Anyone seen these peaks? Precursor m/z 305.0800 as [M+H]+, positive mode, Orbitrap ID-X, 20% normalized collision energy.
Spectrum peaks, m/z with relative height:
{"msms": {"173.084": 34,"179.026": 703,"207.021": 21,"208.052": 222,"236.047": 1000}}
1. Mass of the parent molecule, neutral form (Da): 304.0727
2. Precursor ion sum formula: C14H14ClN4O2+
3. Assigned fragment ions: 236.047 C12H11ClNO2+, 208.052 C11H11ClNO+, 179.026 C10H8ClO+
4. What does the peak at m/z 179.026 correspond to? C10H8ClO+
5. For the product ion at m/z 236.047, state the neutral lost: C2H3N3
6. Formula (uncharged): C14H13ClN4O2
7. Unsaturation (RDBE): 10
8. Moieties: methoxy, benzene ring, furan, aryl chloride
9. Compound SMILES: COc1ccc(-c2ccc(CNn3cnnc3)o2)cc1Cl
